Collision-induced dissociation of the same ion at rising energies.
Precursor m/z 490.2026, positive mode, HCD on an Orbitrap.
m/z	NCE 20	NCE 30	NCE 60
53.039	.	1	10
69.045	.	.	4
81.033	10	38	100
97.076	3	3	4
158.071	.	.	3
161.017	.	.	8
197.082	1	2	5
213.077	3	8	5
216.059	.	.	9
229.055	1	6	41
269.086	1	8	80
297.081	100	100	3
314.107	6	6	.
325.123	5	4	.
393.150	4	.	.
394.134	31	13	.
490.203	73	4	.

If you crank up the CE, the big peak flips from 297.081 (C15H13N4OS+) to 81.033 (C5H5O+).
1. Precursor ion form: [M+H]+
2. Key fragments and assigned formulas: 394.134 C20H20N5O2S+; 297.081 C15H13N4OS+; 269.086 C14H13N4S+; 229.055 C11H9N4S+; 81.033 C5H5O+; 53.039 C4H5+
3. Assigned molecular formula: C25H27N7O2S
4. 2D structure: CCC(Sc1nc2ccccc2c2nc(CCn3nc(C)cc3C)nn12)C(=O)NCc1ccco1
